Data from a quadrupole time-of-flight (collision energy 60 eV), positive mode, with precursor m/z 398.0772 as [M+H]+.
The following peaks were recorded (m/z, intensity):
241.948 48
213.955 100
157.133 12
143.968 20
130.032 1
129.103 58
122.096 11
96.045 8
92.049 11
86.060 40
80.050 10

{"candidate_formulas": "C22H17ClFNOS (-1.1 ppm), C17H20ClN3O2S2 (+3.5 ppm), C9H19ClF3N7OS2 (-8.5 ppm), C14H11F3N7O2P (+8.9 ppm), C16H17Cl2F4N3 (-9.2 ppm); 199 CHNOPSFCl formulas within 10 ppm", "formula": "C17H20ClN3O2S2", "smiles": "O=C(Cc1csc(-c2ccc(Cl)s2)n1)N1CCC(N2CCC(O)C2)C1"}
